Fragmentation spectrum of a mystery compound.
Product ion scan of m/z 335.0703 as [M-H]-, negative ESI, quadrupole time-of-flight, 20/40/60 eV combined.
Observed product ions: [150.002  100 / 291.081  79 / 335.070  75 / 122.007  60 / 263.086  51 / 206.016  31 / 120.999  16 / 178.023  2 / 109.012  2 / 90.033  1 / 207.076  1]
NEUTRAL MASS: 336.0780
FRAGMENTS: 291.081 C14H15N2O3S-, 263.086 C13H15N2O2S-, 206.016 C9H6N2O2S-, 150.002 C7H4NOS-, 122.007 C6H4NS-
NEUTRAL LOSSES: CO2 (carbon dioxide) to 291.081
FORMULA: C15H16N2O5S
SMILES: O=C(O)CN(C(=O)c1ncoc1-c1cccs1)C1CCOCC1
